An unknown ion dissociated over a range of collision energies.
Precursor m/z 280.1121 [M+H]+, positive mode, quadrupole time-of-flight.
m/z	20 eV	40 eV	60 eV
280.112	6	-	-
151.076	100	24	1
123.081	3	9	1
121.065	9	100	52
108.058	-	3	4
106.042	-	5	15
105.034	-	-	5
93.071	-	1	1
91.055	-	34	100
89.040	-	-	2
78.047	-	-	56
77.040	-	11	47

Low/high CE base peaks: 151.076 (C9H11O2+) / 91.055 (C7H7+).
Question: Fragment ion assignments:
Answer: 151.076 C9H11O2+, 121.065 C8H9O+, 91.055 C7H7+, 78.047 C6H6+, 77.040 C6H5+
Question: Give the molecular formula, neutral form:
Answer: C13H17N3O2S
Question: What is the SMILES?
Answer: CCc1nnc(NCc2cc(OC)ccc2OC)s1
